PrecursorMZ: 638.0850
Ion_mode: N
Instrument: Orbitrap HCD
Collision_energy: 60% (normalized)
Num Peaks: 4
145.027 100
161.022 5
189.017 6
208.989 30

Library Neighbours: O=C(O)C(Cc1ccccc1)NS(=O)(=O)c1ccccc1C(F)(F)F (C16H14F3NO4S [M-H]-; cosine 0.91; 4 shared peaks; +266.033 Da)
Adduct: [M+Cl]-
Candidate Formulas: C27H23F6NO6S (+0.9 ppm), C23H23ClN9O7P (+1.6 ppm), C15H33Cl2F5N7O2PS2 (-2.7 ppm), C33H28Cl2NO4P (+3.8 ppm), C24H27F6NO6S2 (-4.6 ppm); 435 CHNOPSFCl formulas within 5 ppm
Formula: C27H23F6NO6S
Fragments: 208.989 C7H4F3O2S-; 161.022 C7H4F3O-; 145.027 C7H4F3-
Smiles: CC(C)(CC1CN(S(=O)(=O)c2cccc(C(F)(F)F)c2)c2cc(-c3cc(F)cc(OC(F)F)c3)ccc2O1)C(=O)O
Name: Cintirorgon
